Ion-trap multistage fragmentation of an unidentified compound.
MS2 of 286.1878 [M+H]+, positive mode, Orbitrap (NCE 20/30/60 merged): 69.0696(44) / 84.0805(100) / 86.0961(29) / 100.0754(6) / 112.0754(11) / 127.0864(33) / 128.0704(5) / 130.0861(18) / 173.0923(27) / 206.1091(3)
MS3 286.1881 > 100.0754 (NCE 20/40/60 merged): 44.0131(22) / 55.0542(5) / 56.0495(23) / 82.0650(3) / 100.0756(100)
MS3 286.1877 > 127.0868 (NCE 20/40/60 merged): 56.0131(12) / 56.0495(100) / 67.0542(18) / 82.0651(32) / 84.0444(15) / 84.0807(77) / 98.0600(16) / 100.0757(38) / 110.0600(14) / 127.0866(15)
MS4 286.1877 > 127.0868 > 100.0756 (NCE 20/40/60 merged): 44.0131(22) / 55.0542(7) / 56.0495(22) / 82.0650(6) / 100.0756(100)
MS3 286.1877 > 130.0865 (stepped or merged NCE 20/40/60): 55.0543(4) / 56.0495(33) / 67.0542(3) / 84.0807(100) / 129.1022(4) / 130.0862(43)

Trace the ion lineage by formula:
C12H24N5O3+ -(C7H14N4O2)-> C5H10NO+
C12H24N5O3+ -(C6H13N3O2)-> C6H11N2O+ -(CHN)-> C5H10NO+
C12H24N5O3+ -(C6H12N4O)-> C6H12NO2+
1. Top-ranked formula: C12H23N5O3
2. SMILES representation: C1(C)(CCCNC(=O)NCCCCC(N)C(=O)O)N=N1
3. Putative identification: DiZPK
